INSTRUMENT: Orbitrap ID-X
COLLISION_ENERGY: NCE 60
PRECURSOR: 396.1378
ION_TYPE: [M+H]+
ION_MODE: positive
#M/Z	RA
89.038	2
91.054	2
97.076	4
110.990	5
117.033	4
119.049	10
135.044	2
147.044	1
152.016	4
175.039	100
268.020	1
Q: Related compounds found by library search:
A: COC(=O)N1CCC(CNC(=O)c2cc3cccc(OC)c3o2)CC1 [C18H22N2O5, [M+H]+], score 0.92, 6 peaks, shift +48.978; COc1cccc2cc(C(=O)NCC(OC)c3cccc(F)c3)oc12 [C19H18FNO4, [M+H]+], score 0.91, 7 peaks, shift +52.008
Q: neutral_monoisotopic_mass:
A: 395.1304
Q: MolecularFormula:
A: C21H21N3O3S
Q: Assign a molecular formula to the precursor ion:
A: C21H22N3O3S+
Q: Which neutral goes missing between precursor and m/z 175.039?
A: C11H15N3S
Q: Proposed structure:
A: COc1cccc2cc(C(=O)NCC(c3ccsc3)n3nc(C)cc3C)oc12
